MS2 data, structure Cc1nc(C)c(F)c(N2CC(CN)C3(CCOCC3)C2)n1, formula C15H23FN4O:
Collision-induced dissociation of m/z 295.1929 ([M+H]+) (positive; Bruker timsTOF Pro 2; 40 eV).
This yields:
110.097 3 C7H12N+
127.067 14 C6H8FN2+
142.078 41 C6H9FN3+
154.078 33 C7H9FN3+
206.109 4 C11H13FN3+
207.117 9
208.124 5 C11H15FN3+
220.124 5 C12H15FN3+
236.120 3 C12H15FN3O+
266.167 5 C14H21FN3O+
278.166 5 C15H21FN3O+
295.193 100 C15H24FN4O+
CCS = 171.1
